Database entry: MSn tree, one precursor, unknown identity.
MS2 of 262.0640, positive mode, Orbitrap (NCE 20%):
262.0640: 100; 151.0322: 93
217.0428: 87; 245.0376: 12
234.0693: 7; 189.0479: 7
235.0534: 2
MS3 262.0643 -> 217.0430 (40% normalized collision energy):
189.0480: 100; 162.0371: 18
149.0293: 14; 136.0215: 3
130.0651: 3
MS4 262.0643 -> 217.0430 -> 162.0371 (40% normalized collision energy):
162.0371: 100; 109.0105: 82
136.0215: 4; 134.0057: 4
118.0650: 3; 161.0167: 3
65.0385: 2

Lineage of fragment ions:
C12H12N3O2S+ -(CH3NO)-> C11H9N2OS+ -(C2HNO)-> C9H8NS+
ADDUCT	[M+H]+
FORMULA	C12H11N3O2S
SMILES	O=C1CCC(Nc2nc3ccccc3s2)C(=O)N1
